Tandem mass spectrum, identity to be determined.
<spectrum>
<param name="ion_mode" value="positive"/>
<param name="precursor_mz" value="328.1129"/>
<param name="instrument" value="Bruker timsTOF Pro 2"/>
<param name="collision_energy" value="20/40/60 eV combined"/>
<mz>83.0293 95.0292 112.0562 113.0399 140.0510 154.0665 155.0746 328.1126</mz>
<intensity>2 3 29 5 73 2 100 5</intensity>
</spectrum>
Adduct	[M+H]+
Neutral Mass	327.1053
Precursor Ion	C14H19FN3O3S+
Fragments	140.0510 C7H7FNO+, 113.0399 C6H6FO+, 112.0562 C6H7FN+
Formula	C14H18FN3O3S
Rdbe	7
Smiles	COc1cc(F)ccc1N(C)S(=O)(=O)c1cn(C(C)C)cn1
